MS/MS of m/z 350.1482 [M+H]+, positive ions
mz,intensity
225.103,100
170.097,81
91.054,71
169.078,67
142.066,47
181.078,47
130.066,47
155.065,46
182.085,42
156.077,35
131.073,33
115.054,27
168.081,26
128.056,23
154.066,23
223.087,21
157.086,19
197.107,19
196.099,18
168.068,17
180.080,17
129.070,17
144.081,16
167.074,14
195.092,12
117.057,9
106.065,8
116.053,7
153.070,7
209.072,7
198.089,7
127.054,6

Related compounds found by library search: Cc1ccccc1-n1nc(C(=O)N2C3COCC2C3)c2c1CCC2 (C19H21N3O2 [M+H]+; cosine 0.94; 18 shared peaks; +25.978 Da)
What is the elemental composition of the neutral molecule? C18H18F3N3O
Top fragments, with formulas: 225.103 C14H13N2O+; 223.087 C14H11N2O+; 197.107 C13H13N2+; 196.099 C13H12N2+; 180.080 C13H10N+; 168.081 C12H10N+; 168.068 C11H8N2+; 91.054 C7H7+
How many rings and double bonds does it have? 10
Candidate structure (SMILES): c1ccc(-n2nc(C(=O)N3CCC3C(F)(F)F)c3c2CCC3)c(C)c1
MS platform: Bruker timsTOF Pro 2
Which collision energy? 60 eV
CCS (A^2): 177.4
